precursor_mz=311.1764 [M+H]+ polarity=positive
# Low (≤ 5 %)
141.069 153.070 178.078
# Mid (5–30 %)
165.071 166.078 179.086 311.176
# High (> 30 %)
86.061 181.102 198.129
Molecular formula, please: C19H22N2O2. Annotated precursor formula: C19H23N2O2+. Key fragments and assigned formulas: 198.129 C14H16N+, 181.102 C14H13+, 179.086 C14H11+, 166.078 C13H10+, 165.071 C13H9+, 86.061 C4H8NO+. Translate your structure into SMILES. O=C(NCCc1ccc(-c2ccccc2)cc1)C1COCCN1. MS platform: Bruker timsTOF Pro 2. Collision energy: 20/40/60 eV combined. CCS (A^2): 171.1.
